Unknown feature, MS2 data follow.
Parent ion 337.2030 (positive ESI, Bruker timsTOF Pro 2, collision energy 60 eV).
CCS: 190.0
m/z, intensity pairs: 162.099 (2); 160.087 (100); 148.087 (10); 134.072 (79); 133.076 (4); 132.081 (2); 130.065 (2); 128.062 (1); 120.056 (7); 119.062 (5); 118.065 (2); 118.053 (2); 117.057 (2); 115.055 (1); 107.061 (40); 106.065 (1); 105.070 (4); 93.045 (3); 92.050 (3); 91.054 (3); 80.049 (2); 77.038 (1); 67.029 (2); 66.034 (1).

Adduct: [M+H]+
Neutral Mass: 336.1950
Fragments: 160.087 C9H10N3+, 148.087 C8H10N3+, 134.072 C7H8N3+, 105.070 C8H9+, 91.054 C7H7+
Diagnostic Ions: 91.054 = benzyl/tropylium
Formula: C20H24N4O
Smiles: Cc1cc(C)n2cc(CN3CC(C)OC(c4ccccc4)C3)nc2n1
